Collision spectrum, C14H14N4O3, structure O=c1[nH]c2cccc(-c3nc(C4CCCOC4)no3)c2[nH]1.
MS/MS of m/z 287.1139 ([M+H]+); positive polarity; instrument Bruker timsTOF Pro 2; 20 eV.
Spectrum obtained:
#Product m/z	relative abundance
85.064	23
110.060	31
127.087	546
161.035	1000
203.057	72
244.111	30
287.114	990
CCS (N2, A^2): 160.7
